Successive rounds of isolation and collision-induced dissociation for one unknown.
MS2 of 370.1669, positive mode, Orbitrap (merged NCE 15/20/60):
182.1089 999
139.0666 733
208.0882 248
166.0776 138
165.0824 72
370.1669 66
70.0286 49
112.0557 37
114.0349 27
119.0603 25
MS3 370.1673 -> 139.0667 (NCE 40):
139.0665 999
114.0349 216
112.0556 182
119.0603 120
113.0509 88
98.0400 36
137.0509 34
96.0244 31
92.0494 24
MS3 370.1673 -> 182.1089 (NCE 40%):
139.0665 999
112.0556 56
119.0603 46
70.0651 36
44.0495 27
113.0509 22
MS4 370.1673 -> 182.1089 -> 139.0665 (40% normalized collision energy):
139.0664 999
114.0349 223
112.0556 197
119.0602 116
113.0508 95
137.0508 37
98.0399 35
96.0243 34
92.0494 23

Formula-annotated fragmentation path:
C19H21FN5O2+ -(C12H13N3O2)-> C7H8FN2+
C19H21FN5O2+ -(C10H8N2O2)-> C9H13FN3+ -(C2H5N)-> C7H8FN2+
Question: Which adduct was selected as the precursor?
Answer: [M+H]+
Question: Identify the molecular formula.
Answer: C19H20FN5O2
Question: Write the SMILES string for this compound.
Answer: O=C1NCCc2ccc(NC(=O)N3CCN(c4ncccc4F)CC3)cc21
